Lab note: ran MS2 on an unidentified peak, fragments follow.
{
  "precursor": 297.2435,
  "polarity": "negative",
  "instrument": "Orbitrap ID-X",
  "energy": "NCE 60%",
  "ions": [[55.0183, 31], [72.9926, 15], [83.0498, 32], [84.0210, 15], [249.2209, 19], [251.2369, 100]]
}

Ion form [M-H]-; neutral M computed as 297.2435 + 1.0073 = 298.2508.
A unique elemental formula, C18H34O3, is obtained at 5 ppm (-0.1 ppm; RDBE 2).
Taking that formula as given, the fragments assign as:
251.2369 C17H31O-, loss of formic acid (or H2O + CO) (CH2O2)
84.0210 C4H4O2-, loss of C14H29O
83.0498 C5H7O-, loss of C13H26O2
72.9926 C2HO3-, loss of C16H32
55.0183 C3H3O-, loss of C15H30O2
Proposed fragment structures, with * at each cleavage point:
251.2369 *C(O)CCCCCCC=CCCCCCCCC
83.0498 *CCCCC(*)O
72.9926 *C(O)C(=O)O
55.0183 *CCC(*)O
Solution: 2-hydroxyoleic acid (C18H34O3), SMILES CCCCCCCCC=CCCCCCCC(O)C(=O)O.
